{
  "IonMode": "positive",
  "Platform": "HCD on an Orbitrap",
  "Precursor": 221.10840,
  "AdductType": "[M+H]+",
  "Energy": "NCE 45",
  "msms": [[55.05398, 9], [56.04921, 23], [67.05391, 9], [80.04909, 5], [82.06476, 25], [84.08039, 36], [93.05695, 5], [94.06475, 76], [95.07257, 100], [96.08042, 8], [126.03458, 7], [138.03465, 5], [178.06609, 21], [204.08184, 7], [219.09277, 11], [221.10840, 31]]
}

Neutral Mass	220.1012
Precursor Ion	C12H14FN2O+
Fragments	84.08039 C5H10N+; 82.06476 C5H8N+; 56.04921 C3H6N+
Diagnostic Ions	84.08039 = tetrahydropyridinium (piperidine type)
Formula	C12H13FN2O
Rdbe	7
Groups	secondary amine, benzene ring, piperidine, aryl fluoride
Smiles	c1(F)ccc2c(C3CCNCC3)noc2c1
